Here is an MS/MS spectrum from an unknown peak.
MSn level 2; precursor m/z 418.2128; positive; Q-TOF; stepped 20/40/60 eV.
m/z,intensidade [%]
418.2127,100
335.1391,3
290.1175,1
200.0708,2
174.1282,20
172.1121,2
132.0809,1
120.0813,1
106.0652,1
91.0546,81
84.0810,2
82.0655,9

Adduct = [M+H]+
Formula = C25H27N3O3
Smiles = O=C(COc1ccc(Oc2ccccn2)cc1)NC1CCN(Cc2ccccc2)CC1
